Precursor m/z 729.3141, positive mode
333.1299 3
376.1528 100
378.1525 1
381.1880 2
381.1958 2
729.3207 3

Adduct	[2M+Na]+
Formula	C21H23NO4
Instrument	Bruker timsTOF Pro 2
Collision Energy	20 eV
Ccs	268.3
